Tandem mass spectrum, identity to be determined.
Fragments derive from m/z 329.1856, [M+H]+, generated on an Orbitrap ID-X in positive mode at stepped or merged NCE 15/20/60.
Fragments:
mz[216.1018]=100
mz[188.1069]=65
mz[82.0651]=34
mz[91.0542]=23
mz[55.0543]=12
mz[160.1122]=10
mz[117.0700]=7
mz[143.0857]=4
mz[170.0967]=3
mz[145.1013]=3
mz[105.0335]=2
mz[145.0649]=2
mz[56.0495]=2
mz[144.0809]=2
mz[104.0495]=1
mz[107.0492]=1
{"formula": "C19H24N2O3", "smiles": "O=C(NCC1C2COCC12)C(c1ccccc1)N1CCCCC1=O"}
